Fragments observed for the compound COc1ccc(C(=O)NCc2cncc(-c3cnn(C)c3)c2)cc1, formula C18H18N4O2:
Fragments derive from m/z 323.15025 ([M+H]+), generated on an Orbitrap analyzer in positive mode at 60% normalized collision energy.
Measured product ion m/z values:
BIG PEAKS (>30%) | 135.04393 [C8H7O2+]
MID-SIZE PEAKS (5-30%) | 95.04890 [C6H7O+], 125.05953, 172.08687 [C10H10N3+], 187.09784 [C10H11N4+]
SMALL PEAKS (<5%) | 105.04452 [C6H5N2+], 145.07596, 188.10568 [C10H12N4+]
